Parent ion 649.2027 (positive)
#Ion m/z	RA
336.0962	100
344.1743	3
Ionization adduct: [2M+Na]+
Formula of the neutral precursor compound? C16H15N3O4
Instrument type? Bruker timsTOF Pro 2
Which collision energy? stepped 20/40/60 eV
Collision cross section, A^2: 247.4
